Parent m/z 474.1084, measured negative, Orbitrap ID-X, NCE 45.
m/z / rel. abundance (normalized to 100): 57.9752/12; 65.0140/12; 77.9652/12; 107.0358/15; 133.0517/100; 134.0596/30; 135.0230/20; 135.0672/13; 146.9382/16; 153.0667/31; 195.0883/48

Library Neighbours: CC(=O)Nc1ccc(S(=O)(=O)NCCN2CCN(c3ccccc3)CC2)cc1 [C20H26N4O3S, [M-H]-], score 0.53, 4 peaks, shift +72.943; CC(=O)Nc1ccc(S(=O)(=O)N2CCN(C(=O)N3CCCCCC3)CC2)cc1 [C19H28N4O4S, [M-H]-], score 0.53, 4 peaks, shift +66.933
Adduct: [M-H]-
Candidate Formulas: C18H23F2N5O4S2 (-0.6 ppm), C12H19F6N5O8 (+4.0 ppm), C23H20ClF6NO (+4.0 ppm), C22H20F6NO2P (+4.4 ppm), C14H25ClF2N7O3PS (+4.8 ppm); 188 CHNOPSFCl formulas within 5 ppm
Formula: C18H23F2N5O4S2
Class: Organosulfur compounds > Thioethers > Aryl thioethers
Smiles: CC(Nc1cc(NS(=O)(=O)N2CCC2)nc(SCc2cccc(F)c2F)n1)C(O)CO
